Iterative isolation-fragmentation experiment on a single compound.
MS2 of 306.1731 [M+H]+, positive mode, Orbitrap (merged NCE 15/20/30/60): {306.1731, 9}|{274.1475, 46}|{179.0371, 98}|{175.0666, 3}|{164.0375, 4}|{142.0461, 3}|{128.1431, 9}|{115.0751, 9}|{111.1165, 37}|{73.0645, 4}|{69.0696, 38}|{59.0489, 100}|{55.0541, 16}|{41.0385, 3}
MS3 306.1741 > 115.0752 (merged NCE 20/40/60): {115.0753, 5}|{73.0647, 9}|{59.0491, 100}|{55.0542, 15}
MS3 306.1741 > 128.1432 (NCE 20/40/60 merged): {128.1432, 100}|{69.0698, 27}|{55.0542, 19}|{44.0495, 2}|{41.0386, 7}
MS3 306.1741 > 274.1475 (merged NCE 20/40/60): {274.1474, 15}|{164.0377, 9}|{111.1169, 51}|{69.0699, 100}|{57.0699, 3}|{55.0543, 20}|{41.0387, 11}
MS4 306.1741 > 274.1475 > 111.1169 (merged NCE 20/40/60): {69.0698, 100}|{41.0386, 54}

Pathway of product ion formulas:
C14H28NO4S+ -(C8H17NO2S)-> C6H11O2+
C14H28NO4S+ -(C6H10O4S)-> C8H18N+
C14H28NO4S+ -(CH4O)-> C13H24NO3S+ -(C5H9NO3S)-> C8H15+
Based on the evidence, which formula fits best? C14H27NO4S. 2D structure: COC(=O)C(C)(C)CS(=O)(=O)N1CC(C)CCCC1C.
